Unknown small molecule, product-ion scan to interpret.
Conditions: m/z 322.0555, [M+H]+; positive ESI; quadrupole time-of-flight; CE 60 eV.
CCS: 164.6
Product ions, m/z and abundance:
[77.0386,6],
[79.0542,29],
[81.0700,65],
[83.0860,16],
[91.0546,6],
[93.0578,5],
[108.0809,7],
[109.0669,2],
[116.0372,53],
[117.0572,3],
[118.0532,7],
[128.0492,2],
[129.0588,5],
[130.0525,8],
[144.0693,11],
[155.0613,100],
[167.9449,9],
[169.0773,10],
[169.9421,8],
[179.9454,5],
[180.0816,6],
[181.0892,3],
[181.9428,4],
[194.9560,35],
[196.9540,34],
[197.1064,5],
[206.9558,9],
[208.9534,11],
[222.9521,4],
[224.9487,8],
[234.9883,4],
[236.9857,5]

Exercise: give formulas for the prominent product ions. 194.9560 C7H4BrN2+, 169.0773 C11H9N2+, 155.0613 C10H7N2+, 144.0693 C9H8N2+, 116.0372 C7H4N2+, 83.0860 C6H11+, 81.0700 C6H9+, 79.0542 C6H7+
Assign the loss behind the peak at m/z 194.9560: C7H13NO
What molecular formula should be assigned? C14H16BrN3O
Structure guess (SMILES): N#Cc1cc(Br)ccc1NC1CCCC(C(N)=O)C1
